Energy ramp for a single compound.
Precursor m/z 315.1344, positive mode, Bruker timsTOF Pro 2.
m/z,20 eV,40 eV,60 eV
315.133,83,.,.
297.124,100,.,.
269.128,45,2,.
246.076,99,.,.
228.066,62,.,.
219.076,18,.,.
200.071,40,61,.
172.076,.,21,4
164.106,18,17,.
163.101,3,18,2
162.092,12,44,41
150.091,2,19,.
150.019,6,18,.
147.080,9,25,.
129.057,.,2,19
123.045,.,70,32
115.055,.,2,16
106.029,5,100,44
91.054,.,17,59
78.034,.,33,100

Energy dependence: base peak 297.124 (C17H17N2O3+) at low CE -> 78.034 (C5H4N+) at high CE.
Adduct	[M+H]+
Fragments	297.124 C17H17N2O3+; 269.128 C16H17N2O2+; 219.076 C11H11N2O3+; 172.076 C11H10NO+; 164.106 C10H14NO+; 163.101 C10H13NO+; 162.092 C10H12NO+; 150.091 C9H12NO+
Formula	C17H18N2O4
Smiles	C1(c2ccc(CC)o2)CCCN1C(=O)c1ccc(C(=O)O)nc1
Name	5-[2-(5-ethylfuran-2-yl)pyrrolidine-1-carbonyl]pyridine-2-carboxylic acid
